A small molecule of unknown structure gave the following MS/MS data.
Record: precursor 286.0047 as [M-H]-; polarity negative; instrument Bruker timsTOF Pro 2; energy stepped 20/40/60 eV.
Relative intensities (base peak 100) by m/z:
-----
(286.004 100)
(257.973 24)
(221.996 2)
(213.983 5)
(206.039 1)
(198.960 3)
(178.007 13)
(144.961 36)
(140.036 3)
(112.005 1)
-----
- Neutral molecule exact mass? 287.0116
- Formula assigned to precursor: C12H10Cl2NO3-
- Major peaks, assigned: 257.973 C10H6Cl2NO3-; 213.983 C9H6Cl2NO-; 178.007 C9H5ClNO-; 144.961 C6H3Cl2-; 140.036 C6H6NO3-
- Fragment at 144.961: C6H3Cl2-
- From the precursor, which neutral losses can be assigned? C2H4 (ethylene) to 257.973
- Empirical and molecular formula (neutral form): C12H11Cl2NO3
- Calc. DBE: 7
- What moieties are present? carboxylic acid; amide; benzene ring; aryl chloride
- Which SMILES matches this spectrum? O=C(NC1(C(=O)O)CCC1)c1cc(Cl)ccc1Cl
